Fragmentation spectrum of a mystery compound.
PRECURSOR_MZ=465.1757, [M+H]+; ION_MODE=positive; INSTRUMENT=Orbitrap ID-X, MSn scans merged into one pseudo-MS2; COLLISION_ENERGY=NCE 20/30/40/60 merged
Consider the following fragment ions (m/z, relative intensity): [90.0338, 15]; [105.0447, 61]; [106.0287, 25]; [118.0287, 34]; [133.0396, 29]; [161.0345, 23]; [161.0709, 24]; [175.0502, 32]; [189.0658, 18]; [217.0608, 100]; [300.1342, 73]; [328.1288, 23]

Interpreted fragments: 300.1342 C16H18N3O3+, 217.0608 C11H9N2O3+, 175.0502 C9H7N2O2+, 118.0287 C7H4NO+, 105.0447 C6H5N2+
Assign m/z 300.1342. C16H18N3O3+
Suggest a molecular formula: C24H24N4O6
Compute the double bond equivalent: 15
What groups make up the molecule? amide; benzene ring; piperidine; pyrimidine
Structure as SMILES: CCn1c(=O)[nH]c2cc(C(=O)N3CCC(C(=O)Nc4ccc5c(c4)OCO5)CC3)ccc2c1=O
